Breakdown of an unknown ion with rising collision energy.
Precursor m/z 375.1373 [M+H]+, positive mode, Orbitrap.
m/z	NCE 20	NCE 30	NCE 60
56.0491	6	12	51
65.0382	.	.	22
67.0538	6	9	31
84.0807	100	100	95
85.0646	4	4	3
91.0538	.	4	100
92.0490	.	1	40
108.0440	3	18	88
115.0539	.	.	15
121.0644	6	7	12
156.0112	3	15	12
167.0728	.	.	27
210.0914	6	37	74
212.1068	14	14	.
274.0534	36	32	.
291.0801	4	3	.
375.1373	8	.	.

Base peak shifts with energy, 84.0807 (C5H10N+) first, then 91.0538 (C7H7+) at the top of the ramp.
Question: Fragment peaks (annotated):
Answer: 274.0534 C14H12NO3S+; 212.1068 C14H14NO+; 210.0914 C14H12NO+; 156.0112 C6H6NO2S+; 121.0644 C8H9O+; 92.0490 C6H6N+; 91.0538 C7H7+; 84.0807 C5H10N+
Question: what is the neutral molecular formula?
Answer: C19H22N2O4S
Question: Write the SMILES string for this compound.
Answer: O=C(Cc1ccccc1)Nc1ccc(S(=O)(=O)NCC2CCCO2)cc1
Question: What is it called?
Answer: 2-phenyl-N-(4-{[(tetrahydro-2-furanylmethyl)amino]sulfonyl}phenyl)acetamide
